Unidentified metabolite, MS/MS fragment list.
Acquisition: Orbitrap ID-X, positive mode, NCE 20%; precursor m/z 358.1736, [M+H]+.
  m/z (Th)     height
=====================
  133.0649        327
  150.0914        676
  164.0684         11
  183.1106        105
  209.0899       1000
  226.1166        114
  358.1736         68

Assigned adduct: [M+H]+. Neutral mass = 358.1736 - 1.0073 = 357.1663 Da.
Only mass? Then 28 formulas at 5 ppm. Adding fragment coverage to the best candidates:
C17H22F3N3O2 -0.2 ppm, 100%
C15H19N9O2 +0.4 ppm, 100%
C15H27N5OS2 +1.7 ppm, 100%
C14H23N5O6 +4.2 ppm, 100%
The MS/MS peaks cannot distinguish C17H22F3N3O2 from C15H19N9O2. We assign C17H22F3N3O2 (-0.2 ppm error, RDBE 7).
Taking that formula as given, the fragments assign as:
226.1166 C8H15F3N3O+, loss of C9H8O
209.0899 C8H12F3N2O+, loss of C9H11NO
183.1106 C7H14F3N2+, loss of C10H9NO2
150.0914 C9H12NO+, loss of C8H11F3N2O
133.0649 C9H9O+, loss of C8H14F3N3O
We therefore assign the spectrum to O=C(NCC1CCN(CC(F)(F)F)C1)NC1c2ccccc2CC1O, a compound of formula C17H22F3N3O2.
